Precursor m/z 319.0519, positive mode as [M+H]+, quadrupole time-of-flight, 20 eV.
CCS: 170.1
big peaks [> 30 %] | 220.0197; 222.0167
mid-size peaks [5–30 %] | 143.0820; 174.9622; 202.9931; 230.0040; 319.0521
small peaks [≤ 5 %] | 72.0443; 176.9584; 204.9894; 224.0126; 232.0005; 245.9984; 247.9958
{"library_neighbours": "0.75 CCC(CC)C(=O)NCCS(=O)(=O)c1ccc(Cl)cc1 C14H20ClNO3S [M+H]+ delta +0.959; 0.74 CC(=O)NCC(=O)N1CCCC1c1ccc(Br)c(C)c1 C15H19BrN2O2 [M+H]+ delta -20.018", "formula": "C12H15ClN2O4S", "fragments": "220.0197 C8H11ClNO2S+, 202.9931 C8H8ClO2S+, 143.0820 C6H11N2O2+", "smiles": "CCNC(=O)C(=O)NCCS(=O)(=O)c1ccc(Cl)cc1"}
